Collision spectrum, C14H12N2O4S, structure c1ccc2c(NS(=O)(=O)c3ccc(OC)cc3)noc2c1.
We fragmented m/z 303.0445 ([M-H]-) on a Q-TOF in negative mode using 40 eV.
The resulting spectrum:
**30-100%** 107.050, 132.033, 171.012
**5-30%** 92.027, 108.021, 155.988
**0-5%** 104.038, 118.029
CCS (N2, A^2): 169.6
